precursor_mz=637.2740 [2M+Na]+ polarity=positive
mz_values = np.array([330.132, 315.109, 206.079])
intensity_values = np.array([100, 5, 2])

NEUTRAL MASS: 307.1420
FORMULA: C16H21NO5
FRAGMENTS: 330.132 C16H21NNaO5+
GROUPS: carboxylic acid; amide; methoxy; benzene ring; pyrrolidine
SMILES: COc1ccccc1OCCC(=O)N1CCC(C)(C(=O)O)C1
INSTRUMENT: Bruker timsTOF Pro 2
COLLISION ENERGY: 60 eV
CCS: 231.8
